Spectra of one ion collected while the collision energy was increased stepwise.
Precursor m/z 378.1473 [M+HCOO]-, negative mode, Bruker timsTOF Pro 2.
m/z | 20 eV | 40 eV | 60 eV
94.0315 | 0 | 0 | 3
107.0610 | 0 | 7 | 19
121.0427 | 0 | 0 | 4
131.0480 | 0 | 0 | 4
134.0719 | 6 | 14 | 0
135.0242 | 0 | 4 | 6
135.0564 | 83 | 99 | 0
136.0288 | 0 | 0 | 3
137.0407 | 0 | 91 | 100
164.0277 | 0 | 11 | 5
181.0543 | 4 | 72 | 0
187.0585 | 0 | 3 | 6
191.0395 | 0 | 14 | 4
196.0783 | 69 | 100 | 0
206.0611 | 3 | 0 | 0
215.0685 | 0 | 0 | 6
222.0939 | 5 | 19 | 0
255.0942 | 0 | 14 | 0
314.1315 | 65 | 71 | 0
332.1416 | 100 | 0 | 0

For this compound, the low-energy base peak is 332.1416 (C17H19FN3O3-) and the high-energy base peak is 137.0407 (C8H6FO-).
Interpreted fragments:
332.1416 C17H19FN3O3-, 314.1315 C17H17FN3O2-, 255.0942 C15H12FN2O-, 222.0939 C12H13FNO2-, 196.0783 C10H11FNO2-, 191.0395 C10H6FNO2-, 181.0543 C9H8FNO2-, 137.0407 C8H6FO-
Formula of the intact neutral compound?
C17H20FN3O3
Structural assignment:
COc1ccc(CCC(=O)NC2CC(O)C2n2cccn2)cc1F
